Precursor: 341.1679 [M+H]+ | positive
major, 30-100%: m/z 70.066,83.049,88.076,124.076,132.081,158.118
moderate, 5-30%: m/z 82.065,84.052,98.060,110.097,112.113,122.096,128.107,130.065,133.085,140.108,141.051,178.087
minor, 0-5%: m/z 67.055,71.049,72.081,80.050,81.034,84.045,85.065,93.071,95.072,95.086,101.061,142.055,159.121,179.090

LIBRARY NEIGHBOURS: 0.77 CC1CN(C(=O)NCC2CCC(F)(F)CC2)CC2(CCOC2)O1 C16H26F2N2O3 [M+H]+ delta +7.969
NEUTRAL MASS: 340.1598
FORMULA: C17H22F2N2O3
FRAGMENTS: 158.118 C8H16NO2+, 124.076 C7H10NO+, 88.076 C4H10NO+, 83.049 C5H7O+, 70.066 C4H8N+
RDBE: 7
NAME: N-[2-(3,4-difluorophenyl)ethyl]-7-methyl-2,6-dioxa-9-azaspiro[4.5]decane-9-carboxamide
SMILES: CC1CN(C(=O)NCCc2ccc(F)c(F)c2)CC2(CCOC2)O1
INSTRUMENT: Bruker timsTOF Pro 2
COLLISION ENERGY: 40 eV
CCS: 175.0
